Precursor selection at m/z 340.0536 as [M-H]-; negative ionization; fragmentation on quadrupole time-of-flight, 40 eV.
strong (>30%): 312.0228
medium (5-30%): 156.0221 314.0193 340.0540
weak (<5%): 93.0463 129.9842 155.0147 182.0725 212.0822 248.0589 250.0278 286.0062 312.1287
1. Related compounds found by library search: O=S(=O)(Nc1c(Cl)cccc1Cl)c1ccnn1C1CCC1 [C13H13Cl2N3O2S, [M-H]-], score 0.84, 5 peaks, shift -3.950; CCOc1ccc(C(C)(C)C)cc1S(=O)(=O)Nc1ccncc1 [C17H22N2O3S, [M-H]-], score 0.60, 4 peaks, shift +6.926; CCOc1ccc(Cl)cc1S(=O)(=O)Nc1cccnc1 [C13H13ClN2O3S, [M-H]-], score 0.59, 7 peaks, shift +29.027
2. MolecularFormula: C14H16ClN3O3S
3. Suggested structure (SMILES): O=S(=O)(Nc1cccc(CO)c1Cl)c1ccnn1C1CCC1
